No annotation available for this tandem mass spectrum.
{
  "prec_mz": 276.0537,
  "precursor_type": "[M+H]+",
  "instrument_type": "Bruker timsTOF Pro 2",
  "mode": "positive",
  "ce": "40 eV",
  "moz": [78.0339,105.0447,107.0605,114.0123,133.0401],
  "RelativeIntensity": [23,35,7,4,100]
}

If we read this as [M+H]+, the neutral should be 276.0537 - 1.0073 = 275.0464 Da.
Mass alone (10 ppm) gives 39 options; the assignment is C13H10ClN3O2, error +1.0 ppm, RDBE 10.
Fragment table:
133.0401 C7H5N2O+, loss of C6H6ClNO
114.0123 C5H5ClN+, loss of C8H6N2O2
107.0605 C6H7N2+, loss of C7H4ClNO2
105.0447 C6H5N2+, loss of C7H6ClNO2
78.0339 C5H4N+, loss of C8H7ClN2O2
Name: N-(4-chloro-2-hydroxyphenyl)-4-cyano-1-methyl-1H-pyrrole-2-carboxamide; Formula: C13H10ClN3O2; SMILES: Cn1cc(C#N)cc1C(=O)Nc1ccc(Cl)cc1O
